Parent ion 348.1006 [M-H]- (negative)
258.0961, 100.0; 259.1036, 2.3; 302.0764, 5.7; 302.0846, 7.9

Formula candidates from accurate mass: C13H17F2N3O6 (-1.9 ppm), C14H18F3N3O2S (+2.0 ppm), C12H15N9O2S (+2.7 ppm); 89 CHNOPSFCl formulas within 10 ppm
What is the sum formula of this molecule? C14H18F3N3O2S
What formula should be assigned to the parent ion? C14H17F3N3O2S-
Interpreted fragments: 302.0764 C12H14F2N3O2S-
Double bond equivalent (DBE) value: 6
Functional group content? amide, thioether, pyridine, trifluoromethyl
What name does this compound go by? N-tert-butyl-2-(2-{[5-(trifluoromethyl)pyridin-2-yl]sulfanyl}acetamido)acetamide
Please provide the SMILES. n1cc(C(F)(F)F)ccc1SCC(=O)NCC(=O)NC(C)(C)C
Instrument: Bruker timsTOF Pro 2
Collision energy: stepped 20/40/60 eV
CCS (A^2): 186.0
